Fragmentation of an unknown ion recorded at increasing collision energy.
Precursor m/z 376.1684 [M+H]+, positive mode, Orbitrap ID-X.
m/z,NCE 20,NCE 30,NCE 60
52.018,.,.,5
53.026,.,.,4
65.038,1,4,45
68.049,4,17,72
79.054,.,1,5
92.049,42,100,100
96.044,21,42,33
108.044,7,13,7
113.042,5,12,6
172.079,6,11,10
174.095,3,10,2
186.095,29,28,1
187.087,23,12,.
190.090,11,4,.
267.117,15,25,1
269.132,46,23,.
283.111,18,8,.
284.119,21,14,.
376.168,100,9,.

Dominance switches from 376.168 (C19H26N3O3S+) to 92.049 (C6H6N+) across the collision energy range.
Which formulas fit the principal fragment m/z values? 283.111 C13H19N2O3S+, 267.117 C13H19N2O2S+, 190.090 C8H16NO2S+, 187.087 C11H11N2O+, 172.079 C8H14NOS+, 108.044 C6H6NO+, 96.044 C5H6NO+, 92.049 C6H6N+
Anyone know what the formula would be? C19H25N3O3S
SMILES: Cc1nocc1CN1CCOC2(CCS(=O)(=Nc3ccccc3)CC2)C1
